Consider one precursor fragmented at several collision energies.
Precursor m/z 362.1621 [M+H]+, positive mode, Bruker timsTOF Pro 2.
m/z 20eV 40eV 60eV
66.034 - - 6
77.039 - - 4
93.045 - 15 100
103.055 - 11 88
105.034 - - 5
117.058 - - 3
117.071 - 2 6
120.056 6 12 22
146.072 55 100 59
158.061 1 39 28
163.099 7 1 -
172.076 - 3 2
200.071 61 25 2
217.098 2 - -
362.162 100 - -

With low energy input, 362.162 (C20H20N5O2+) is the prominent product ion; with high energy input, 93.045 (C5H5N2+) is.
1. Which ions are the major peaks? 200.071 C12H10NO2+, 158.061 C10H8NO+, 146.072 C8H8N3+, 120.056 C6H6N3+, 93.045 C5H5N2+
2. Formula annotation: C20H19N5O2
3. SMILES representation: CC(NC(=O)CCc1ncc(-c2ccccc2)o1)c1nnc2ccccn12
